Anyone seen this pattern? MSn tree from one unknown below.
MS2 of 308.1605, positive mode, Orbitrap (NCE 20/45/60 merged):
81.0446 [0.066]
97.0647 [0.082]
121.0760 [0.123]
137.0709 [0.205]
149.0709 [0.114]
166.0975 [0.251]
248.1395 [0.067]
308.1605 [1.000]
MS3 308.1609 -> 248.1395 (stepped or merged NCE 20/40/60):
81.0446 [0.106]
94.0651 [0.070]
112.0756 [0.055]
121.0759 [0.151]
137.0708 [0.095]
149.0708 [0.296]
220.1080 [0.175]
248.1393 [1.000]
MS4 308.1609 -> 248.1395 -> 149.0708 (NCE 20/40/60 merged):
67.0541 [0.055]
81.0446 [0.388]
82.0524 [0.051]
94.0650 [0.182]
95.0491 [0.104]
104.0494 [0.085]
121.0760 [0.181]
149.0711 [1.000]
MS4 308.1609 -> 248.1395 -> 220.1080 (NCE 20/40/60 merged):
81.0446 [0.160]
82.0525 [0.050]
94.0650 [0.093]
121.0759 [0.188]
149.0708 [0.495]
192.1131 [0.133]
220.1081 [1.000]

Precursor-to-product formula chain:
C15H22N3O4+ -(C2H4O2)-> C13H18N3O2+ -(C5H9NO)-> C8H9N2O+
C15H22N3O4+ -(C2H4O2)-> C13H18N3O2+ -(C2H4)-> C11H14N3O2+
Precursor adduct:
[M+H]+
Formula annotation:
C15H21N3O4
What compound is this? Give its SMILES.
C1(CC(=O)O)(NC(=O)C2CCc3cncn3C2)CCCOC1
